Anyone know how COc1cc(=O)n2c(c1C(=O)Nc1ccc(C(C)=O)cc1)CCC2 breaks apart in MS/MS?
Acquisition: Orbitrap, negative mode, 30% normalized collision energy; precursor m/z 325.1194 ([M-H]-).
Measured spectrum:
Medium: 164.0707 [C9H10NO2-] / 282.1125
Large: 41.9980 [CNO-] / 94.0292 [C5H4NO-] / 134.0604 [C8H8NO-] / 160.0395 [C9H6NO2-] / 325.1177 [C18H17N2O4-]
